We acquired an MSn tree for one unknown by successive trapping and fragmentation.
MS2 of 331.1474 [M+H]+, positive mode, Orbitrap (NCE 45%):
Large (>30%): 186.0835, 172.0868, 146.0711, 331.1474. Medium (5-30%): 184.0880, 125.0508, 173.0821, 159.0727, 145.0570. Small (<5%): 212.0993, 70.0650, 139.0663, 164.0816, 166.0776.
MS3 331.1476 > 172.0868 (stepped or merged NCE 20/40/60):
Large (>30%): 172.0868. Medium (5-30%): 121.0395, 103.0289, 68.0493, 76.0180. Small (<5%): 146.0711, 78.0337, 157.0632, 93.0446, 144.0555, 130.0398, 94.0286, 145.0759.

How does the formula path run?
C16H17F2N6+ -(C6H7F2N3)-> C10H10N3+
formula: C16H16F2N6
smiles: Cc1nc(C(F)F)cc(N2CCN(c3ncccc3C#N)CC2)n1
